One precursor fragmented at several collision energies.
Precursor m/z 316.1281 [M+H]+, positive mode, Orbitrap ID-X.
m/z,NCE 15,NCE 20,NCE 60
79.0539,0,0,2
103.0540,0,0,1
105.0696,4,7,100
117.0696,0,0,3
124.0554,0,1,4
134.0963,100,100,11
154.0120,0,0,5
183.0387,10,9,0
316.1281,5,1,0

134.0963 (C9H12N+) is most intense at low collision energy but is overtaken by 105.0696 (C8H9+) at high collision energy.
For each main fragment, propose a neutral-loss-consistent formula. 183.0387 C8H8FN2S+, 134.0963 C9H12N+, 105.0696 C8H9+. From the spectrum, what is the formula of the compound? C17H18FN3S. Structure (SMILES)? Fc1ccc(N2CN(CCc3ccccc3)CNC2=S)cc1.
